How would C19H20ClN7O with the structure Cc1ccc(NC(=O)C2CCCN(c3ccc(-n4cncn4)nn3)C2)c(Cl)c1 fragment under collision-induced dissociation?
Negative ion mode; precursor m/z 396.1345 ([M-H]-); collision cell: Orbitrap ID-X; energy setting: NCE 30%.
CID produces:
minor, <5% at m/z 161.057 [C6H5N6-], 228.087 [C11H10N5O-], 229.119 [C11H13N6-].
intermediate, 5-30% at m/z 243.098 [C11H11N6O-].
dominant, >30% at m/z 140.026, 187.072 [C8H7N6-], 396.133 [C19H19ClN7O-].
